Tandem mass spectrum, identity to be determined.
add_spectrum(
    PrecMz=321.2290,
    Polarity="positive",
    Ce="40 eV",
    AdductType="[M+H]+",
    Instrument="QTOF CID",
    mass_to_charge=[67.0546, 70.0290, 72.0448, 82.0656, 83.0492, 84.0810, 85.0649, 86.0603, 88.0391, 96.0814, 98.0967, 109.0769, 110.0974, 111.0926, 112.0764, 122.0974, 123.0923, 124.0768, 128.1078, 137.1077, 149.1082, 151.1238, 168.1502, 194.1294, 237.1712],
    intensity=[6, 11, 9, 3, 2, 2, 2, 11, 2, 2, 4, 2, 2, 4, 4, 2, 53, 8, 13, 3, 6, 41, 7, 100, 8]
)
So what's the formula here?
C17H28N4O2
Identify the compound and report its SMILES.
Cc1nn(C)c(C)c1CCCNC(=O)N1CCOCC1C1CC1
